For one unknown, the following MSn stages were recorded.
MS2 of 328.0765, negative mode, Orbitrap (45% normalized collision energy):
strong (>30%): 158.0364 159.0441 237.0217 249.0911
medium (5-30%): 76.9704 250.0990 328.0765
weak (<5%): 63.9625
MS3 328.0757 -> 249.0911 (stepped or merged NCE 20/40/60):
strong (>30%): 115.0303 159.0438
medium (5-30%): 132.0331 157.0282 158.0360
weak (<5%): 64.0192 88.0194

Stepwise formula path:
C16H14N3O3S- -(CH3O2S)-> C15H11N3O-
{"adduct": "[M-H]-", "formula": "C16H15N3O3S", "smiles": "CS(=O)(=O)Nc1ccc2ncn(Cc3ccccc3)c(=O)c2c1"}
